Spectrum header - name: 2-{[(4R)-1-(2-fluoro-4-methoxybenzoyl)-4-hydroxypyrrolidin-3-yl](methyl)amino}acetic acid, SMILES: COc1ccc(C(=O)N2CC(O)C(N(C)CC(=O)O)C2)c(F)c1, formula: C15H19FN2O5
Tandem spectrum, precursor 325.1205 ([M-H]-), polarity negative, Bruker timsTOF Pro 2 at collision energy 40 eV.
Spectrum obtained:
Product m/z: 175.0275, 147.0321, 146.0248, 125.0404, 173.0481, 162.0559, 190.0512, 105.0341, 84.0082, 201.0437, 172.0407, 120.0208, 200.0348, 95.0295, 174.0193, 92.0258, 88.0400
Relative intensity: 100, 63, 35, 31, 17, 16, 14, 12, 7, 6, 6, 4, 4, 3, 3, 2, 2
annotation: C9H5NO3-, -, C8H4NO2-, C7H6FO-, C10H7NO2-, C9H8NO2-, C10H8NO3-, C7H5O-, C3H2NO2-, -, C10H6NO2-, C7H4O2-, C11H6NO3-, C6H4F-, C9H4NO3-, C6H4O-, C3H6NO2-
